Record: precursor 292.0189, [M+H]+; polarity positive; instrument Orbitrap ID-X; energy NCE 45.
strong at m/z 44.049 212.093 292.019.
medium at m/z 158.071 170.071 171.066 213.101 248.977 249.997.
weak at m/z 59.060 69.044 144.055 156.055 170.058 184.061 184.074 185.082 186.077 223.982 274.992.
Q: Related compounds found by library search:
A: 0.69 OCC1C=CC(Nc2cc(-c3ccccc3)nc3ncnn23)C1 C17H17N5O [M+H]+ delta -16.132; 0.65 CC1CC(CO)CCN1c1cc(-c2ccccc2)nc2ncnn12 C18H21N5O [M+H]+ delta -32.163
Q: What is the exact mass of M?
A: 291.0120
Q: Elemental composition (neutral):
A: C11H10BrN5
Q: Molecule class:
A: Diazanaphthalenes / Benzodiazines
Q: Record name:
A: brimonidine
Q: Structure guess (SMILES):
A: Brc1c(NC2=NCCN2)ccc2nccnc12
